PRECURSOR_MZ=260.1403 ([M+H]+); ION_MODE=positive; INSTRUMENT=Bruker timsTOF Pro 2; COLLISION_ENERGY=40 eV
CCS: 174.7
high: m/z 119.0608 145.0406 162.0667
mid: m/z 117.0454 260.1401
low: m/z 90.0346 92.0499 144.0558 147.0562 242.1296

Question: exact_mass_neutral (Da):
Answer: 259.1321
Question: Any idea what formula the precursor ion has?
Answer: C14H18N3O2+
Question: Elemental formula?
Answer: C14H17N3O2
Question: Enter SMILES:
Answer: O=C(NC1CCC(O)CC1)c1ccc2[nH]cnc2c1
Question: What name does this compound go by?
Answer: N-(4-hydroxycyclohexyl)-1H-1,3-benzodiazole-5-carboxamide
